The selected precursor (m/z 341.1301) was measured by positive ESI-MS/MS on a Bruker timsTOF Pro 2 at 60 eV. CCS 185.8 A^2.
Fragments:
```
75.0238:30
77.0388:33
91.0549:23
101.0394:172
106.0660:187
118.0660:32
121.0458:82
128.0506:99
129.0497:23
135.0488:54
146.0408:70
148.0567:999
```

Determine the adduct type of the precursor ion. [M+H]+
Possible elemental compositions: C12H17FN8OS (-0.5 ppm), C19H17FN2O3 (+1.5 ppm), C11H21FN4O5S (+3.4 ppm), C11H16N8O5 (-4.5 ppm), C13H22ClFN2O5 (+7.9 ppm); 72 CHNOPSFCl formulas within 10 ppm
Formula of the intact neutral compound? C19H17FN2O3
For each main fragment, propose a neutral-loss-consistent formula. 148.0567 C9H7FN+, 146.0408 C9H5FN+, 135.0488 C8H6FN+, 77.0388 C6H5+
Substructure-indicative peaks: 77.0388 = phenyl
Proposed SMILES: O=C(O)CCc1ccc(NC(=O)Cc2c[nH]c3ccc(F)cc23)cc1
